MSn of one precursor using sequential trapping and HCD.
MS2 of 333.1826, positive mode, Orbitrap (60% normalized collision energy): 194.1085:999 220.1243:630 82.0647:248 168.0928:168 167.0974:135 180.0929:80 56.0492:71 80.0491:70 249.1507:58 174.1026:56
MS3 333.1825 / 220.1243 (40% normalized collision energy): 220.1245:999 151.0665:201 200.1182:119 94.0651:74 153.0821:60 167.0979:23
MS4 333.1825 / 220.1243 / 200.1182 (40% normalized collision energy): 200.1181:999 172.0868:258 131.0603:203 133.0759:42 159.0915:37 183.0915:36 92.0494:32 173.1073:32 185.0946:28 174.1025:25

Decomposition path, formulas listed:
C16H22FN6O+, minus C4H7N3O gives C12H15FN3+, minus FH gives C12H14N3+
1. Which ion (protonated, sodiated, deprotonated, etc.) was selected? [M+H]+
2. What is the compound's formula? C16H21FN6O
3. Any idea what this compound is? 2-cyclopropyl-5-fluoro-4-methyl-6-{4-[(5-methyl-1,3,4-oxadiazol-2-yl)methyl]piperazin-1-yl}pyrimidine
4. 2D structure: c1(C)nnc(CN2CCN(c3nc(C4CC4)nc(C)c3F)CC2)o1
